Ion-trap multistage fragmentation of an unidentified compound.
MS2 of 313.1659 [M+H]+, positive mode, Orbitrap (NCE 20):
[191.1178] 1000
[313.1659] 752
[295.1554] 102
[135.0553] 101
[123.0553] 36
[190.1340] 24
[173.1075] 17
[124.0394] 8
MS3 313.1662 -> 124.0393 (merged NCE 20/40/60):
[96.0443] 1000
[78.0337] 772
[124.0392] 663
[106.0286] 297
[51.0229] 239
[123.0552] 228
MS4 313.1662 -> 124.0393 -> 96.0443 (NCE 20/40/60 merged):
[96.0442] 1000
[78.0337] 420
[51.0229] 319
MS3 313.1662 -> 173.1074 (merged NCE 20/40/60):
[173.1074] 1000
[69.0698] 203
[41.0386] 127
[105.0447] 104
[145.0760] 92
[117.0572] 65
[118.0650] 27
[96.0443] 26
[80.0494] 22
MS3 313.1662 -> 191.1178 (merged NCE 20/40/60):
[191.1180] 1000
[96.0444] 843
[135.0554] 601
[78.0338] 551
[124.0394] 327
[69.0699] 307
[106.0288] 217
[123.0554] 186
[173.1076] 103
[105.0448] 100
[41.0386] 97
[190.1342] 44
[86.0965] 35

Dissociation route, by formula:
C17H21N4O2+ -(C6H8N2O2)-> C11H13N2+
C17H21N4O2+ -(C6H6N2O)-> C11H15N2O+
Formula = C17H20N4O2
Smiles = O=C(NCCCCCNC(=O)c1ccccn1)c1ccccn1
